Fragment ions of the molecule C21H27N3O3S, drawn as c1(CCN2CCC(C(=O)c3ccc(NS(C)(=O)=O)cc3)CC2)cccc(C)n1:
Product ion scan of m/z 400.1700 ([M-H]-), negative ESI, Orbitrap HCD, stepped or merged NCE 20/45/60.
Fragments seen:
<169.0203, 5> [C7H7NO2S-]
<203.1188, 13> [C12H15N2O-]
<215.1187, 6> [C13H15N2O-]
<224.0385, 11> [C10H10NO3S-]
<281.0960, 5> [C13H17N2O3S-]
<321.1839, 10> [C20H23N3O-]
<322.1917, 36> [C20H24N3O-]
<400.1685, 100> [C21H26N3O3S-]
